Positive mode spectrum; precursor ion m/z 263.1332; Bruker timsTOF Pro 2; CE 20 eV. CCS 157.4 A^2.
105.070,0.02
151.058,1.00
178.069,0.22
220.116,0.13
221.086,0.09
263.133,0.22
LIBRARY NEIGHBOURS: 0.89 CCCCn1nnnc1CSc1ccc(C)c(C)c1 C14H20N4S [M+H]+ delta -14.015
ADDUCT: [M+H]+
NEUTRAL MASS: 262.1252
CANDIDATE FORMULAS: C13H18N4S (+2.7 ppm), C10H16F2N4O2 (+6.8 ppm), C15H16F2N2 (-8.5 ppm), C15H19ClN2 (+8.6 ppm); 13 CHNOPSFCl formulas within 10 ppm
FORMULA: C13H18N4S
PRECURSOR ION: C13H19N4S+
NEUTRAL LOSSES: C3H6 (propene) to 221.086
SMILES: CCCn1nnnc1CSc1cc(C)ccc1C
